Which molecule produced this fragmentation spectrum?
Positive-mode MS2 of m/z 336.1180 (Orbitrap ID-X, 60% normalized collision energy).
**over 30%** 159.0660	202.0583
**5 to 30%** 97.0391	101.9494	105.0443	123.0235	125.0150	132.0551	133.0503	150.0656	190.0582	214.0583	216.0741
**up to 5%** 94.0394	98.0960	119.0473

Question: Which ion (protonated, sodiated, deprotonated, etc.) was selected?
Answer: [M+H]+
Question: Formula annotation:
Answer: C14H12F3N7
Question: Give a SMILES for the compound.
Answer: CN(c1nccc(C(F)(F)F)n1)C1CN(c2nccnc2C#N)C1
